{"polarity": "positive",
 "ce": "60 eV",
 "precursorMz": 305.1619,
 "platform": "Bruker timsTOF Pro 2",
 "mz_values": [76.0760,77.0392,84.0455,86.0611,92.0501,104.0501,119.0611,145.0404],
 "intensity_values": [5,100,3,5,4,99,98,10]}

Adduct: [M+H]+
Formula: C15H20N4O3
Smiles: CC(O)CNC(=O)NCC(C)c1nc(-c2ccccc2)no1
